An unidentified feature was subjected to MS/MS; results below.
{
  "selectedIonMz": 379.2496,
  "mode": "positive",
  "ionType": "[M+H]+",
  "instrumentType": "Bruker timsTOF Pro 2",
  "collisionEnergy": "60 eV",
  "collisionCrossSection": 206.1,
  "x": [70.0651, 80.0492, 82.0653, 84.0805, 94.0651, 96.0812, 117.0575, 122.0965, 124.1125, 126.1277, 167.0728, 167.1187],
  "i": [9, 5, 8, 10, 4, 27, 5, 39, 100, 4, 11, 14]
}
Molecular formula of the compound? C23H30N4O
Please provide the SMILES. O=C(CN1CC=C(c2c[nH]c3ccccc23)CC1)NC1CCN(C2CC2)CC1
